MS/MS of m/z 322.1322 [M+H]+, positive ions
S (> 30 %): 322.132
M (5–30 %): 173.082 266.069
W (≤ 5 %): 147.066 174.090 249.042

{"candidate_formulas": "C12H21FN3O4P (-1.4 ppm), C16H20ClN3O2 (+1.6 ppm), C15H20N3O3P (+2.2 ppm), C14H19N5O2S (-3.2 ppm), C15H25Cl2NO2 (-4.1 ppm); 23 CHNOPSFCl formulas within 5 ppm", "formula": "C14H19N5O2S", "smiles": "CN(CC1CN(c2ccc3nccn3n2)C1)S(=O)(=O)C1CC1", "name": "N-[(1-{imidazo[1,2-b]pyridazin-6-yl}azetidin-3-yl)methyl]-N-methylcyclopropanesulfonamide", "instrument": "Orbitrap ID-X", "collision_energy": "20% (normalized)"}
